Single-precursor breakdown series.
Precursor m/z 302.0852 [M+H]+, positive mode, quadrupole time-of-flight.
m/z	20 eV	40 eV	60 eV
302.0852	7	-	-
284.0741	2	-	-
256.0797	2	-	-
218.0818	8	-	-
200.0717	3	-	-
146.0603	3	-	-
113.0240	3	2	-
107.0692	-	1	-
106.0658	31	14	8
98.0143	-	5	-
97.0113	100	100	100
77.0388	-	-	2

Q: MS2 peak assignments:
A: 106.0658 C7H8N+; 97.0113 C5H5S+
Q: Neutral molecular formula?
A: C16H15NO3S
Q: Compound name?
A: 2-{phenyl[(thiophen-3-yl)methyl]carbamoyl}cyclopropane-1-carboxylic acid
Q: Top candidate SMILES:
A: O=C(O)C1CC1C(=O)N(Cc1ccsc1)c1ccccc1
